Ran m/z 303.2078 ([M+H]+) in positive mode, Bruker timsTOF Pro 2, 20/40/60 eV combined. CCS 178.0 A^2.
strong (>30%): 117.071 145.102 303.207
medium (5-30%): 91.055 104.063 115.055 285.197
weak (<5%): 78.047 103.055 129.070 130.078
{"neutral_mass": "302.1994", "precursor_ion": "C18H27N2O2+", "fragments": "145.102 C11H13+; 117.071 C9H9+; 115.055 C9H7+", "diagnostic_ions": "91.055 = benzyl/tropylium", "formula": "C18H26N2O2", "rdbe": "7", "groups": "amide; alcohol; tertiary amine; benzene ring; piperidine", "smiles": "NC(=O)CC1(O)CCCN(Cc2ccc(C3CCC3)cc2)C1"}
